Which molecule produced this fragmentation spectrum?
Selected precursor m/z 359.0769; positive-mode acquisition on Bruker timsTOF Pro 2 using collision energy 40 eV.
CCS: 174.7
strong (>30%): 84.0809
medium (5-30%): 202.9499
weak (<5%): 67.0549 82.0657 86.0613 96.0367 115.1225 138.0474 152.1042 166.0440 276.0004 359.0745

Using [M+H]+, the arithmetic 359.0769 - 1.0073 gives 358.0696 Da for M.
The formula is C15H20BrFN2O2 (+1.1 ppm, RDBE 6).
Proposed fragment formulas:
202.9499 C7H5BrFO+, loss of C8H16N2O
115.1225 C6H15N2+, loss of C9H6BrFO2
84.0809 C5H10N+, loss of C10H11BrFNO2; tetrahydropyridinium (piperidine type)
Fragment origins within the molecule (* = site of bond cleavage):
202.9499 *COc1ccc(Br)cc1F
115.1225 *N(C)C1CCNCC1
84.0809 *C1CCNCC1
Everything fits 3-(4-bromo-2-fluorophenoxy)-N-methyl-N-(piperidin-4-yl)propanamide, C15H20BrFN2O2, SMILES CN(C(=O)CCOc1ccc(Br)cc1F)C1CCNCC1.
